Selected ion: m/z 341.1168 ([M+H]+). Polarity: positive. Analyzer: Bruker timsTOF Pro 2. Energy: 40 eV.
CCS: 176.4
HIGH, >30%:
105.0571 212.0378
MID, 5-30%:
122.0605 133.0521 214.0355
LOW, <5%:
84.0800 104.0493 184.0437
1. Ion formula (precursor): C15H21N2O5S+
2. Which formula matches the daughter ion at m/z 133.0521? C8H7NO+
3. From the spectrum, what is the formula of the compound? C15H20N2O5S
4. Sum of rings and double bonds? 7
5. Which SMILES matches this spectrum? Cc1ccc(C(=O)N2CCCC(C(=O)O)C2)cc1NS(C)(=O)=O
